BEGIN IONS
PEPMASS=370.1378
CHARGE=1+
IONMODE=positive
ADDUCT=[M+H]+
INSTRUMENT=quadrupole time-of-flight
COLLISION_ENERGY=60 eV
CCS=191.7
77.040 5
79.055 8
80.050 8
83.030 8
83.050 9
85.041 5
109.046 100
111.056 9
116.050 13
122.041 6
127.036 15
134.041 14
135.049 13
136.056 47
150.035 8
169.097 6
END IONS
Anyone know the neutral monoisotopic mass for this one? 369.1300
Calculated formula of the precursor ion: C17H19F3N3O3+
Anyone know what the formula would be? C17H18F3N3O3
Compound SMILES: O=C(NCC(F)(F)c1cccc(F)c1)Nc1cc(C2CCOCC2)on1
